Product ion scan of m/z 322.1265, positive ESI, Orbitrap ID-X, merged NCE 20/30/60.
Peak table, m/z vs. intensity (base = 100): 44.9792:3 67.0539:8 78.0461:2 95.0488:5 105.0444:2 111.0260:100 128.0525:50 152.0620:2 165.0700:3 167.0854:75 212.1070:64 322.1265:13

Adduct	[M+H]+
Formula	C20H19NOS
Precursor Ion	C20H20NOS+
Fragments	212.1070 C14H14NO+, 167.0854 C13H11+, 128.0525 C6H10NS+, 111.0260 C6H7S+
Smiles	O=C(Cc1ccc(-c2ccccc2)cc1)NCCc1cccs1
